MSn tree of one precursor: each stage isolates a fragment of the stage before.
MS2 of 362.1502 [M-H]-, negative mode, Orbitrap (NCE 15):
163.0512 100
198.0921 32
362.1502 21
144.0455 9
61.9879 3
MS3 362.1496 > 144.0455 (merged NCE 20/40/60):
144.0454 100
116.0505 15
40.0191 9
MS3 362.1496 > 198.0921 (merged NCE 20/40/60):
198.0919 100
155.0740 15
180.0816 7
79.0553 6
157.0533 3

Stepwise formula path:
C21H20N3O3- -(C12H14N2O2)-> C9H6NO-
C21H20N3O3- -(C8H8N2O2)-> C13H12NO-
formula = C21H21N3O3
np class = Alkaloids > Anthranilic acid alkaloids > Benzodiazepine alkaloids
smiles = O=C1C2=CCCN2C(=O)C2CC3(Nc4ccccc4C3=O)C(C)(C)C=CN12
name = Austamide
reported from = Aspergillus ustus
